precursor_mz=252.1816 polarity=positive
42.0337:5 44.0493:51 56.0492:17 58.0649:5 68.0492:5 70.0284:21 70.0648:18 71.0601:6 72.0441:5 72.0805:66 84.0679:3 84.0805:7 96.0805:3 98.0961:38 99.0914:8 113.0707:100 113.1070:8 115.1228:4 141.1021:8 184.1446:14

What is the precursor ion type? [M+H]+
Elemental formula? C12H21N5O
Elemental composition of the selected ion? C12H22N5O+
What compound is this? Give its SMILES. CCN1CCN(C(=O)NCCn2ccnc2)CC1
Which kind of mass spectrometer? Orbitrap ID-X
Energy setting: 60% (normalized)
